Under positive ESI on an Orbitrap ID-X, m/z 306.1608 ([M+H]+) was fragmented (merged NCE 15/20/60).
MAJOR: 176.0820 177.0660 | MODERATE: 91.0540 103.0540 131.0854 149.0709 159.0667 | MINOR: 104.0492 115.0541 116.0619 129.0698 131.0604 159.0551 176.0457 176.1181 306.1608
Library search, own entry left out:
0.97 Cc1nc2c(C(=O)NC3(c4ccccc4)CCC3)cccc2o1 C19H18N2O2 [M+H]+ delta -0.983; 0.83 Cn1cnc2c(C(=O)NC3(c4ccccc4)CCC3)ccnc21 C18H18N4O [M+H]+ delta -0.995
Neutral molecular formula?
C19H19N3O
Assign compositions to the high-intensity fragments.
176.0820 C9H10N3O+; 131.0854 C10H11+; 91.0540 C7H7+
Predicted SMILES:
Cc1nc2c(C(=O)NC3(c4ccccc4)CCC3)cccc2[nH]1
Any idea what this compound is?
2-methyl-N-(1-phenylcyclobutyl)-1H-1,3-benzodiazole-4-carboxamide
